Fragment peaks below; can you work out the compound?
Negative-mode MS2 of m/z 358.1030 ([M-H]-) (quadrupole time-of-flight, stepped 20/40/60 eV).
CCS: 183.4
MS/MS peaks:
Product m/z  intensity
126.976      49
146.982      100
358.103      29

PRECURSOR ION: C17H19ClF2NO3-
FRAGMENTS: 146.982 C6H2ClF2-; 126.976 C6HClF-
FORMULA: C17H20ClF2NO3
RDBE: 7
SMILES: CCOC1CC(NC(=O)c2cc(F)c(Cl)cc2F)C12CCOCC2
NAME: 4-chloro-N-[(1R,3R)-3-ethoxy-7-oxaspiro[3.5]nonan-1-yl]-2,5-difluorobenzamide
